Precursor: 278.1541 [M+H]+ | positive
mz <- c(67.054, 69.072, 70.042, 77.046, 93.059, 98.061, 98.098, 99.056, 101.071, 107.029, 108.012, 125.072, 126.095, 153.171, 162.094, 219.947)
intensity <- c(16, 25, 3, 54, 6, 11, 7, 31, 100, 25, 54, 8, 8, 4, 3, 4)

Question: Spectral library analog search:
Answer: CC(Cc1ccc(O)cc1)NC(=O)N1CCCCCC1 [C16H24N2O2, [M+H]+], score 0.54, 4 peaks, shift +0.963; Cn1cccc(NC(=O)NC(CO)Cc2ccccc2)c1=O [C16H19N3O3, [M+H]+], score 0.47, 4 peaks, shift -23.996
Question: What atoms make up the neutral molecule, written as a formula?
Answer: C11H23N3O3S
Question: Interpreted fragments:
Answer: 125.072 C6H9N2O+, 108.012 C2H6NO2S+, 107.029 C2H7N2OS+, 101.071 C4H9N2O+, 99.056 C4H7N2O+, 98.061 C5H8NO+, 69.072 C5H9+, 67.054 C5H7+
Question: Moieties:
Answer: sulfonamide, urea
Question: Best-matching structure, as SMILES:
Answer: CCNS(=O)(=O)CCNC(=O)N(C)CC1CCC1
Question: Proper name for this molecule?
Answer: 1-(cyclobutylmethyl)-3-[2-(ethylsulfamoyl)ethyl]-1-methylurea
Question: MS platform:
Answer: Bruker timsTOF Pro 2
Question: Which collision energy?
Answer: 60 eV
